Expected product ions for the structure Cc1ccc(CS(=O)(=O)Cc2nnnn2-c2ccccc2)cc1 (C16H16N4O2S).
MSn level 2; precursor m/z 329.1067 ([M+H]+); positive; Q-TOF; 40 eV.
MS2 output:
>30%: [105.0702 [C8H9+]]
5-30%: [77.0387 [C6H5+] 79.0542 [C6H7+]]
<5%: [103.0545 [C8H7+] 119.0856 132.0684]
Ion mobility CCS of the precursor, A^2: 168.3
